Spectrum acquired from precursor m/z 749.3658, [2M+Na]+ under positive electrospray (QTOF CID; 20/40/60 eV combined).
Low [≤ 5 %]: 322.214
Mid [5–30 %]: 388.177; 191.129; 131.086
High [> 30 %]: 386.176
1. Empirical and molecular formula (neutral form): C20H29NO3S
2. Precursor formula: C40H58N2NaO6S2+
3. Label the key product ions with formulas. 386.176 C20H29NNaO3S+; 131.086 C10H11+
4. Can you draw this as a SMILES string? CC1CCCCC1NC(=O)C(C)S(=O)(=O)Cc1ccccc1C1CC1
